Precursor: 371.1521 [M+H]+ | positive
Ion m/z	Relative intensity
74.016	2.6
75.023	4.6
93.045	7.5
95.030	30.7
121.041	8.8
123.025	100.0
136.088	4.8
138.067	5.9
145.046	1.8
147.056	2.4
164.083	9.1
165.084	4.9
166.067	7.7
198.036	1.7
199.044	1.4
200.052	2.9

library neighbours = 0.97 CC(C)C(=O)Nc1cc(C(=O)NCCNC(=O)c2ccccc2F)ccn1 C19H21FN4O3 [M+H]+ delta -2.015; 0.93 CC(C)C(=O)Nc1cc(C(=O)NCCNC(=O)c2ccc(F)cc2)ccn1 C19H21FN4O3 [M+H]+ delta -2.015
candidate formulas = C19H19FN4O3 (+1.9 ppm), C17H24FN2O4P (-2.6 ppm), C15H28Cl2N2O4 (+6.0 ppm), C14H28ClN2O5P (+6.4 ppm), C16H20F6N2O (-8.5 ppm); 88 CHNOPSFCl formulas within 10 ppm
formula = C19H19FN4O3
groups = amide, benzene ring, pyridine, aryl fluoride
smiles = O=C(NCCNC(=O)c1ccccc1F)c1ccnc(NC(=O)C2CC2)c1
instrument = Bruker timsTOF Pro 2
collision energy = 60 eV
ccs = 193.4
